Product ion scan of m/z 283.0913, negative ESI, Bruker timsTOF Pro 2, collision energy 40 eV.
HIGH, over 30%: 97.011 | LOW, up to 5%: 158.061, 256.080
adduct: [M-H]-
formula: C16H16N2OS
precursor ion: C16H15N2OS-
smiles: Cc1ccc(C(=O)Nc2ccc(C(C)(C)C#N)cc2)s1
